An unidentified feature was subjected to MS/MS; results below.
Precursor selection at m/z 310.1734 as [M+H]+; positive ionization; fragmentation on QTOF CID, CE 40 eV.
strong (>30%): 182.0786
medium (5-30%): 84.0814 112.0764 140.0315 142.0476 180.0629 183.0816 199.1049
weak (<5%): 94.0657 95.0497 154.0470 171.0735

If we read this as [M+H]+, the neutral should be 310.1734 - 1.0073 = 309.1661 Da.
Taking C16H21F2N3O from the 19 candidates at 10 ppm (+2.8 ppm error, RDBE 7).
Fragment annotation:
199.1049 C10H13F2N2+, loss of C6H9NO
182.0786 C10H10F2N+, loss of C6H12N2O
180.0629 C10H8F2N+, loss of C6H14N2O
142.0476 C7H6F2N+, loss of C9H16N2O
140.0315 C7H4F2N+, loss of C9H18N2O
112.0764 C6H10NO+, loss of C10H12F2N2
84.0814 C5H10N+, loss of C11H12F2N2O
Compound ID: 2-amino-N-[1-(2,6-difluorophenyl)pyrrolidin-3-yl]cyclopentane-1-carboxamide; molecular formula C16H21F2N3O; SMILES C(=O)(NC1CCN(c2c(F)cccc2F)C1)C1CCCC1N
